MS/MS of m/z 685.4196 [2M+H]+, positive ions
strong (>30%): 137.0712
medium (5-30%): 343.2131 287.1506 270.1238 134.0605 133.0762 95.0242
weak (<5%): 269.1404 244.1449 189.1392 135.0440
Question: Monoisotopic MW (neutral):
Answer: 342.2056
Question: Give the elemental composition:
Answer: C19H26N4O2
Question: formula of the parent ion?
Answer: C38H53N8O4+
Question: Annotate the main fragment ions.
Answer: 343.2131 C19H27N4O2+, 137.0712 C7H9N2O+, 134.0605 C8H8NO+
Question: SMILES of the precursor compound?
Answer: CCC(C)NC(=O)c1ccc(NC(=O)c2ccn(C(C)C)n2)c(C)c1
Question: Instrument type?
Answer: Bruker timsTOF Pro 2
Question: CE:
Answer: 60 eV
Question: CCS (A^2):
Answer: 277.6
